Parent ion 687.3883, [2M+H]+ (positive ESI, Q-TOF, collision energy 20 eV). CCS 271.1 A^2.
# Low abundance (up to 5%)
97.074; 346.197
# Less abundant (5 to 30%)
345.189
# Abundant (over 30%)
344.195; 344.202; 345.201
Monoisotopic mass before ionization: 343.1896. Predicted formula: C19H25N3O3. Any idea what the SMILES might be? C(=O)(NCc1cnn(C)c1C)c1ccc(OC)c(OC2CCCC2)c1.
